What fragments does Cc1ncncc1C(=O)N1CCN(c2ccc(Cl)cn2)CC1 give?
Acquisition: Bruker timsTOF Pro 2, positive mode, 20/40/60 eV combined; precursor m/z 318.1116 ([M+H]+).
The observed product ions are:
# HIGH
121.0401 [C6H5N2O+],318.1123 [C15H17ClN5O+]
# MID
66.0346 [C4H4N+],93.0453 [C5H5N2+],123.0558 [C6H7N2O+],155.0377 [C7H8ClN2+],196.0639 [C9H11ClN3+],198.0799 [C9H13ClN3+]
Ion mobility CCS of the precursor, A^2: 175.9
